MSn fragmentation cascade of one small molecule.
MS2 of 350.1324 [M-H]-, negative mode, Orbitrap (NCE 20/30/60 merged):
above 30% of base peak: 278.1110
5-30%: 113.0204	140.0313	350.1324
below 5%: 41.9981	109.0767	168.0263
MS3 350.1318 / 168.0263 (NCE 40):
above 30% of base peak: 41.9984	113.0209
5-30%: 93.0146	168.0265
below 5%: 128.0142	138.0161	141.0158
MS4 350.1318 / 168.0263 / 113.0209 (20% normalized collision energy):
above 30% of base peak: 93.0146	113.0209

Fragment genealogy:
C17H18F2N3O3-, minus C9H14N2O2 gives C8H4F2NO-, minus C2HNO gives C6H3F2-
Formula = C17H19F2N3O3
Smiles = Cn1nc(C)c(C(=O)N(CCC(=O)O)Cc2ccc(F)c(F)c2)c1C
Name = 3-{N-[(3,4-difluorophenyl)methyl]-1-(1,3,5-trimethyl-1H-pyrazol-4-yl)formamido}propanoic acid
